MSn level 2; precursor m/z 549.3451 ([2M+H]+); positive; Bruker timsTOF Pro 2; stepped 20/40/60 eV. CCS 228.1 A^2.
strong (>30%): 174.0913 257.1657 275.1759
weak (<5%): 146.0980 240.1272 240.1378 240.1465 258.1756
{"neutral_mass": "274.1681", "precursor_ion": "C32H45N4O4+", "fragments": "275.1759 C16H23N2O2+; 257.1657 C16H21N2O+; 174.0913 C11H12NO+", "formula": "C16H22N2O2", "rdbe": "7", "groups": "lactam, alcohol, secondary amine, benzene ring", "smiles": "O=C1CCCN1c1cccc(CNCC2(O)CCC2)c1", "name": "1-[3-({[(1-hydroxycyclobutyl)methyl]amino}methyl)phenyl]pyrrolidin-2-one"}
